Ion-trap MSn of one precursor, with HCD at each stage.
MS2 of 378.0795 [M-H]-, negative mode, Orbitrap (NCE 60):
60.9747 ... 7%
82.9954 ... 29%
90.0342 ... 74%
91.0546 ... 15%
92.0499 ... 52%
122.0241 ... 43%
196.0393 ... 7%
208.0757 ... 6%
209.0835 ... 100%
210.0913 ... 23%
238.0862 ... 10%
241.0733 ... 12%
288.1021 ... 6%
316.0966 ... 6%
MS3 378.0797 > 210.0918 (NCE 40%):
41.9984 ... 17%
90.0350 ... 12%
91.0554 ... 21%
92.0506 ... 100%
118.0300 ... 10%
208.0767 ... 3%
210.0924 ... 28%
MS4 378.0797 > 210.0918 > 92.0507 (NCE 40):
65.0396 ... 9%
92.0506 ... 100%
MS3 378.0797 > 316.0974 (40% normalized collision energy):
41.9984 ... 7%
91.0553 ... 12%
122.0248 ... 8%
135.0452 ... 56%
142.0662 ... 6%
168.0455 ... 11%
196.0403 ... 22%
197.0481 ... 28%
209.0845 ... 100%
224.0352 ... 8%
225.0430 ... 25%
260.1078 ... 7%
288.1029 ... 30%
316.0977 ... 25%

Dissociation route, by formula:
C21H16NO4S- -(C7H4O3S)-> C14H12NO- -(C8H6O)-> C6H6N-
C21H16NO4S- -(CH2OS)-> C20H14NO3-
Question: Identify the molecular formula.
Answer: C21H17NO4S
Question: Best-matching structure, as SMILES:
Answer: c1ccsc1C(=O)COC(=O)c1cccc(NC(=O)c2ccc(C)cc2)c1
Question: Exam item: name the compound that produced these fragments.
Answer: 2-oxo-2-(2-thienyl)ethyl 3-[(4-methylbenzoyl)amino]benzoate
